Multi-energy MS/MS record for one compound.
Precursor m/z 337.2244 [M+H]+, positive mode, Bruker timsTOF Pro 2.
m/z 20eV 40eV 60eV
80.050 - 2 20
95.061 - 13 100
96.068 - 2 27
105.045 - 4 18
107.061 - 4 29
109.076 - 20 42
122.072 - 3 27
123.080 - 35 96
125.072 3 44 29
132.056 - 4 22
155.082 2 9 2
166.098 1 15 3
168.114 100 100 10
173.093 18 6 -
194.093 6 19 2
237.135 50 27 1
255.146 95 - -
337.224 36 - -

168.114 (C8H14N3O+) dominates at low energy and 95.061 (C5H7N2+) at high energy.
fragments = 255.146 C11H19N4O3+; 237.135 C11H17N4O2+; 194.093 C9H12N3O2+; 173.093 C7H13N2O3+; 168.114 C8H14N3O+; 166.098 C8H12N3O+; 132.056 C7H6N3+; 125.072 C6H9N2O+
formula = C17H28N4O3
name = N-[2-(cyclohexyloxy)ethyl]-2-(1-methyl-1H-pyrazol-4-yl)morpholine-4-carboxamide
smiles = Cn1cc(C2CN(C(=O)NCCOC3CCCCC3)CCO2)cn1
